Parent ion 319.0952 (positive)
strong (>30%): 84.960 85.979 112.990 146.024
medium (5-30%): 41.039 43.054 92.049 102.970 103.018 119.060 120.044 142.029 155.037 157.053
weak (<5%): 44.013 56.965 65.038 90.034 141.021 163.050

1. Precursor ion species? [M+H]+
2. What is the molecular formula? C15H15ClN4O2
3. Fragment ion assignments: 155.037 C7H8ClN2+; 146.024 C8H4NO2+; 120.044 C7H6NO+; 112.990 C4H2ClN2+; 103.018 C7H3O+
4. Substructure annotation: amide, benzene ring, pyrimidine, aryl chloride
5. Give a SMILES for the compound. CC(C)c1ncc(Cl)c(C(=O)Nc2ccc(C(N)=O)cc2)n1
6. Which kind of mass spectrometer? Orbitrap ID-X
7. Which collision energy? 60% (normalized)
